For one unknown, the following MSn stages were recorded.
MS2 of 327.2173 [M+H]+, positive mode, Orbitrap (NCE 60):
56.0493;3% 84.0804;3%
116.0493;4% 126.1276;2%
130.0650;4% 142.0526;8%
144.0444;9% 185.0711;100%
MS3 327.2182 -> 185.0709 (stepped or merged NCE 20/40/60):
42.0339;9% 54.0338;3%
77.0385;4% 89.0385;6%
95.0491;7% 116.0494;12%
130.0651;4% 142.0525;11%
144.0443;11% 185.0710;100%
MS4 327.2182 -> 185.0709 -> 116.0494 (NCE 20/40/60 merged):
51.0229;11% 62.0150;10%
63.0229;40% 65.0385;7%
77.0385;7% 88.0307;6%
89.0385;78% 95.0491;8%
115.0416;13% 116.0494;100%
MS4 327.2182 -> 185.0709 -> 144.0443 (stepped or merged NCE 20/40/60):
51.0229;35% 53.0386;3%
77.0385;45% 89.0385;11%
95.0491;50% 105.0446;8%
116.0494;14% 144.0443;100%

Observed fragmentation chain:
C19H27N4O+ -(C8H18N2)-> C11H9N2O+ -(C2H3N)-> C9H6NO+
Formula: C19H26N4O
Smiles: Cn1cc(C(=O)NC2CCN(C(C)C)CC2)c(-c2ccccc2)n1
